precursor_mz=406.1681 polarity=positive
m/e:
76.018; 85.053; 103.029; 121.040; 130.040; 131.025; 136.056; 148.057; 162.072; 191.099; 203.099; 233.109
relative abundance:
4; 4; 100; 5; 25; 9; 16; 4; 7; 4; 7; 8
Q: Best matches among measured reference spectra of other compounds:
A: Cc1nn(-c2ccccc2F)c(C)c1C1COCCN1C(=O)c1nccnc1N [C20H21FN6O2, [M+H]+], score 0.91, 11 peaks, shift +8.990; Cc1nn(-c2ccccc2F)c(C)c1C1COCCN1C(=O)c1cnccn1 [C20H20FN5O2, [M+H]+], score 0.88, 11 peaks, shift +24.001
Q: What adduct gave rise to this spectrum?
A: [M+H]+
Q: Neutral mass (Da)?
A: 405.1601
Q: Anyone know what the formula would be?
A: C22H20FN5O2
Q: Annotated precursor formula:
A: C22H21FN5O2+
Q: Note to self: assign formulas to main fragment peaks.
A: 233.109 C13H14FN2O+, 203.099 C12H12FN2+, 191.099 C11H12FN2+, 130.040 C7H4N3+, 103.029 C6H3N2+
Q: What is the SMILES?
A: Cc1nn(-c2ccccc2F)c(C)c1C1COCCN1C(=O)c1ccc(C#N)cn1
Q: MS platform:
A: Bruker timsTOF Pro 2
Q: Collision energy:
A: 60 eV
Q: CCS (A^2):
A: 200.7
